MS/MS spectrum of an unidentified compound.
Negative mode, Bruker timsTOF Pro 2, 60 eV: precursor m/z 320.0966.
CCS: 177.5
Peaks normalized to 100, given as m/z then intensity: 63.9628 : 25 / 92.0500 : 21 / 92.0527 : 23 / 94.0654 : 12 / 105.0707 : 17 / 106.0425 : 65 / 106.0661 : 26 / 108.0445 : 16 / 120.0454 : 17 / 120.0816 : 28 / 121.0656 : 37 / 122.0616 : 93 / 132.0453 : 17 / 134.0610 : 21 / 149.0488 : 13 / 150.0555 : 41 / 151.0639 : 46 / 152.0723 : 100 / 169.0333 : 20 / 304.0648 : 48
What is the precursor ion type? [M-H]-. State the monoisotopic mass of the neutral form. 321.1035. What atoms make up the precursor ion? C16H18NO4S-. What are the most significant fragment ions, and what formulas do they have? 152.0723 C8H10NO2-, 122.0616 C7H8NO-, 106.0425 C7H6O-. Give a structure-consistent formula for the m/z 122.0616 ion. C7H8NO-. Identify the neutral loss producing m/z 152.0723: C8H8O2S. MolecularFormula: C16H19NO4S. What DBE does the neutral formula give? 8. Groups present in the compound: alcohol, aniline nitrogen, sulfonamide, benzene ring. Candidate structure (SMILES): c1(NS(=O)(=O)c2cccc(CC)c2)cc(CO)cc(CO)c1.
